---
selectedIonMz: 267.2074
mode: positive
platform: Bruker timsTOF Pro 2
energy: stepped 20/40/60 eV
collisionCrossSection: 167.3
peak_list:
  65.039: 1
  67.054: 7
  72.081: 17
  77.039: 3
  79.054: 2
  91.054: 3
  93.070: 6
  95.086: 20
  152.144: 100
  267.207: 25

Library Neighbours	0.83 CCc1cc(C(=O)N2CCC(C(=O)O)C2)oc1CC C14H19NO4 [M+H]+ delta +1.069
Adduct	[M+H]+
Formula	C15H26N2O2
Smiles	CCC(NCC1CC=CCC1)C(=O)N1CCOCC1
